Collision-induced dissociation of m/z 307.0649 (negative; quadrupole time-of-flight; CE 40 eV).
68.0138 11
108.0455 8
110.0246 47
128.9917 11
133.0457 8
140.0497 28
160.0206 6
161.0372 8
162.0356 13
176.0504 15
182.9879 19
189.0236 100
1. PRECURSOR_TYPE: [M-H]-
2. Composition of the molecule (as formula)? C15H14ClFN2O2
3. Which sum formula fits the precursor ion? C15H13ClFN2O2-
4. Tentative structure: c1(Cl)cc(F)ccc1C(C)NC(=O)c1conc1C1CC1
